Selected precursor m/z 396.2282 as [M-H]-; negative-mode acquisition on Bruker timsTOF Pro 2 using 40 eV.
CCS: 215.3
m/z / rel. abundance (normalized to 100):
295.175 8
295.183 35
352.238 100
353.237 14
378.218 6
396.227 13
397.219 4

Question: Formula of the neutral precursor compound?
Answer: C23H31N3O3
Question: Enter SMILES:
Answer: CCCC1CCCN(C(=O)c2ccc(-n3nc(C)c(CCC(=O)O)c3C)cc2)C1
